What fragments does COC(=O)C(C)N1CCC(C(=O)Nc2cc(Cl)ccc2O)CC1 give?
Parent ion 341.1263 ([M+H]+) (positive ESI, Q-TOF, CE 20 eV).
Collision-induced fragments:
SHORT [0-5%] | 170.1178 [C9H16NO2+]
MEDIUM [5-30%] | 281.1057 [C14H18ClN2O2+], 323.1167 [C16H20ClN2O3+]
TALL [30-100%] | 198.1130 [C10H16NO3+], 341.1269 [C16H22ClN2O4+]
CCS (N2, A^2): 183.5
